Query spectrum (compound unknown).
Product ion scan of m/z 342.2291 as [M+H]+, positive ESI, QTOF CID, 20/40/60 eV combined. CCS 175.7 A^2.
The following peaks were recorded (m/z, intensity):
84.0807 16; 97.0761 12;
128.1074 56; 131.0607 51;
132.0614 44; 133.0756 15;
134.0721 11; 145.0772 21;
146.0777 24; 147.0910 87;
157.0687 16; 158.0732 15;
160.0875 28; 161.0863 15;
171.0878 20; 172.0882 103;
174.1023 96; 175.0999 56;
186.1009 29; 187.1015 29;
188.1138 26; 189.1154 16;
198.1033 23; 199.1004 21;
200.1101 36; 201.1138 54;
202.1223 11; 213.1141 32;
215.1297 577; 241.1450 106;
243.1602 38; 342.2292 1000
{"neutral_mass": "341.2216", "formula": "C19H27N5O", "rdbe": "9", "smiles": "Cc1cc(C)n(-c2ccc(N3CCN(CC4CCOC4)CC3)nc2)n1", "name": "1-[5-(3,5-dimethyl-1H-pyrazol-1-yl)pyridin-2-yl]-4-[(oxolan-3-yl)methyl]piperazine"}
